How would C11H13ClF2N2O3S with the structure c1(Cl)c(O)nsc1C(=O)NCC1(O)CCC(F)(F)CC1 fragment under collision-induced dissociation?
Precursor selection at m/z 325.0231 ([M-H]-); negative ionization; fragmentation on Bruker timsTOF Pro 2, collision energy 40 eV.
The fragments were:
intense (>30%): 90.9418	133.9467 [C3HClNOS-]	218.0448	325.0239 [C11H12ClF2N2O3S-]
moderate (5-30%): 97.9692 [C3NOS-]	132.9384 [C3ClNOS-]	139.9694	156.0626 [C8H8F2N-]	246.0413
faint (<5%): 117.0531 [C6H7F2-]	138.0683	156.0659	246.0351
CCS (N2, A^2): 172.1
